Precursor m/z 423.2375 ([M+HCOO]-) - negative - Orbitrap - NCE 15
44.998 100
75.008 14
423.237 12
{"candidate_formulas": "C20H36F2O2S (-2.9 ppm), C20H33F3O3 (+3.0 ppm), C26H34S (+3.1 ppm), C22H34O5 (-3.5 ppm), C18H30N6O3 (+3.6 ppm); 13 CHNOPSFCl formulas within 5 ppm", "formula": "C22H34O5", "rdbe": "6", "class": "Lipids and lipid-like molecules > Prenol lipids > Diterpenoids", "np_class": "Terpenoids; Diterpenoids", "smiles": "C=CC1(C)CC(OC(=O)CO)C2(C)C(C)CCC3(CCC(=O)C32)C(C)C1O", "name": "Pleuromutilin", "reported_from": "Omphalina mutila"}
